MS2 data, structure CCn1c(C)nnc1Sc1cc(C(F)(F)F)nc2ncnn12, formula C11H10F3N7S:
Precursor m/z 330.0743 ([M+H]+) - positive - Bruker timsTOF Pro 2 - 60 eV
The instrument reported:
75.004 21
75.999 26
120.006 39
123.017 11
127.010 100
128.006 31
147.017 41
155.017 36
175.023 15
182.028 45
201.039 23
243.060 16
